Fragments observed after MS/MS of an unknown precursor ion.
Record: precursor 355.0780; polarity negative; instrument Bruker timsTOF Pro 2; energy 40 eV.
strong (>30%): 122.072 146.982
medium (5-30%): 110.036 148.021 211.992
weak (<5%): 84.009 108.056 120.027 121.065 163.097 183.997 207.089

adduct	[M-H]-
precursor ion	C15H14ClF2N4O2-
fragments	211.992 C9H4ClFNO2-; 207.089 C9H11N4O2-; 183.997 C8H4ClFNO-; 148.021 C8H3FNO-; 146.982 C6H2ClF2-; 122.072 C6H8N3-; 110.036 C4H4N3O-; 108.056 C5H6N3-
formula	C15H15ClF2N4O2
rdbe	9
smiles	Cc1n[nH]c(C2CCC(CNC(=O)c3ccc(F)c(Cl)c3F)O2)n1
name	3-chloro-2,4-difluoro-N-{[(2R,5S)-5-(3-methyl-1H-1,2,4-triazol-5-yl)oxolan-2-yl]methyl}benzamide
